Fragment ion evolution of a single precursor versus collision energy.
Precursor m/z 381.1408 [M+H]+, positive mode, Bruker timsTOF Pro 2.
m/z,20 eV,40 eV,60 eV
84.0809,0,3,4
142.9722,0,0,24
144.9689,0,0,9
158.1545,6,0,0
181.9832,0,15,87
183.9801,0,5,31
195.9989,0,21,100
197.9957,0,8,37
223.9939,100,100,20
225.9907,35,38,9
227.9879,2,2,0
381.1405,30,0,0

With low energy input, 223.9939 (C10H7ClNOS+) is the prominent product ion; with high energy input, 195.9989 (C9H7ClNS+) is.
- Main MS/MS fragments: 223.9939 C10H7ClNOS+, 195.9989 C9H7ClNS+, 181.9832 C8H5ClNS+
- What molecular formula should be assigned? C19H25ClN2O2S
- Any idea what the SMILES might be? CC(C)COC1CCN(C(=O)CCc2nc3cc(Cl)ccc3s2)CC1
